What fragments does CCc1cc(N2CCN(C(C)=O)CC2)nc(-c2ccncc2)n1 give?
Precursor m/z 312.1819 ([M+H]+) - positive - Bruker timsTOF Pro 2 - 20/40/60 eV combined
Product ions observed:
- tall (over 30%): 312.1828 [C17H22N5O+]
- medium (5 to 30%): 105.0456 [C6H5N2+],213.1147 [C12H13N4+],227.1301 [C13H15N4+],270.1718 [C15H20N5+]
- short (up to 5%): 112.0768 [C6H10NO+],131.0617 [C8H7N2+],158.0728 [C9H8N3+],185.0943,186.1001,201.1147 [C11H13N4+],212.1074,253.1454 [C15H17N4+]
CCS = 185.5
